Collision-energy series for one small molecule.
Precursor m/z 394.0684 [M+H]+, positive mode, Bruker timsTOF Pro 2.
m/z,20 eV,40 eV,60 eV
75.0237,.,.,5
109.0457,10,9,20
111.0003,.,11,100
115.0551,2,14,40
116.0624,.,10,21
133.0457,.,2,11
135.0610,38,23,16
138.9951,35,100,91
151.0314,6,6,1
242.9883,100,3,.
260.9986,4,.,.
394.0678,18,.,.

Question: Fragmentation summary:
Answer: 242.9883 C10H8ClO3S+, 135.0610 C9H8F+, 133.0457 C9H6F+, 116.0624 C9H8+, 109.0457 C7H6F+
Question: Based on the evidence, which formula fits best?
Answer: C19H17ClFNO3S
Question: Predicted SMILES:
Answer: C1CC1(C(=O)NC1CC1c1ccc(F)cc1)S(=O)(=O)c1ccc(Cl)cc1
